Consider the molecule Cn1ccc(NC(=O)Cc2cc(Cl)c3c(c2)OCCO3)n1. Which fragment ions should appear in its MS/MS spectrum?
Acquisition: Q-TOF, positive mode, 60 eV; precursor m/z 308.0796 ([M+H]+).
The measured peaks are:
75.023 = 0.32
91.055 = 0.50
98.072 = 0.34
102.047 = 0.13
111.000 = 0.29
138.995 = 0.17
155.026 = 0.25
157.006 = 1.00
165.011 = 0.23
183.021 = 0.42
